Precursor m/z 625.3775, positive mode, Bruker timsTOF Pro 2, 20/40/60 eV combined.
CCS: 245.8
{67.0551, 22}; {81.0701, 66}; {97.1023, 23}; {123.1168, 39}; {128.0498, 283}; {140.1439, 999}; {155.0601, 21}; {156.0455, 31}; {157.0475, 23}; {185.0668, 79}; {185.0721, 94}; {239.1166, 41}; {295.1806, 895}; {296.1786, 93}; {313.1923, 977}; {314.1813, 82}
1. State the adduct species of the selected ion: [2M+H]+
2. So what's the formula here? C19H24N2O2
3. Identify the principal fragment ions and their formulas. 313.1923 C19H25N2O2+, 295.1806 C19H23N2O+, 239.1166 C15H15N2O+, 185.0721 C11H9N2O+, 140.1439 C9H18N+, 128.0498 C9H6N+, 123.1168 C9H15+, 81.0701 C6H9+
4. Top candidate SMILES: CC(C)CC1(CO)CCCN1C(=O)c1nccc2ccccc12
